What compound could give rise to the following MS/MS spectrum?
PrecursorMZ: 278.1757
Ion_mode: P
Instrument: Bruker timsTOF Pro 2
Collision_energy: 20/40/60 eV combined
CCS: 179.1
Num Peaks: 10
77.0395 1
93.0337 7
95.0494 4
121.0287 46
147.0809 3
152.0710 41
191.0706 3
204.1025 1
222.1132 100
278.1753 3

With [M+H]+ as the ion type, we get M = 278.1757 - 1.0073 = 277.1684.
Got 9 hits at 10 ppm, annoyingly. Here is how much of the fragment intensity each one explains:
C9H23N7OS -0.2 ppm, 2%
C16H23NO3 +2.3 ppm, 99%
C14H25F2NS +3.1 ppm, 50%
C10H24N5O2P +6.0 ppm, 3%
C9H20FN7O2 +7.8 ppm, 4%
C16H23NO3 explains m/z 121.0287 as C7H5O2+, a fragment for which C14H25F2NS has no subformula.
Record: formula C16H23NO3; mass accuracy +2.3 ppm; RDBE 6; chosen by fragment support.
Candidate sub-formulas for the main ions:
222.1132 C12H16NO3+, loss of butene (C4H8)
152.0710 C8H10NO2+, loss of C8H14O
121.0287 C7H5O2+, loss of C9H19NO
95.0494 C6H7O+, loss of C10H17NO2
93.0337 C6H5O+, loss of C10H19NO2
Fragment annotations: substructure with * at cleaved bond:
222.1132 *OC1CC(Oc2ccc(C(=O)NC)cc2)C1
152.0710 *Oc1ccc(C(=O)NC)cc1
121.0287 *Oc1ccc(C(*)=O)cc1
95.0494 *Oc1ccc(*)cc1
The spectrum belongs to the C16H23NO3 compound CNC(=O)c1ccc(OC2CC(OC(C)(C)C)C2)cc1.
